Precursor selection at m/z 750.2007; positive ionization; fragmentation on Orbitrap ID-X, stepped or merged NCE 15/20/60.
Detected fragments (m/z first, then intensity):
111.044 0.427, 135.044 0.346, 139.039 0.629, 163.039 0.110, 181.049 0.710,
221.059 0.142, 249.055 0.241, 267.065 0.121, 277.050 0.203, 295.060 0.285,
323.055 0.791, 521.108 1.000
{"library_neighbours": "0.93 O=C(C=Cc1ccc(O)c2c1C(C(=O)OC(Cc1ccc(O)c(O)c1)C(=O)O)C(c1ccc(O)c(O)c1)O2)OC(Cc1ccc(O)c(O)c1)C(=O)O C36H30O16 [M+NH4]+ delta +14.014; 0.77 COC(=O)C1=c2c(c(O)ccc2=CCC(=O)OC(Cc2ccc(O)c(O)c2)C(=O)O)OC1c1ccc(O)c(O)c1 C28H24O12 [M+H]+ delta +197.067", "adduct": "[M+NH4]+", "formula": "C37H32O16", "precursor_ion": "C37H36NO16+", "diagnostic_ions": "163.039 = caffeoyl acylium", "groups": "carboxylic acid; ester; phenol; methoxy; benzene ring", "name": "9''-Methyl salvianolate B", "smiles": "COC(=O)C(Cc1ccc(O)c(O)c1)OC(=O)C1c2c(C=CC(=O)OC(Cc3ccc(O)c(O)c3)C(=O)O)ccc(O)c2OC1c1ccc(O)c(O)c1"}
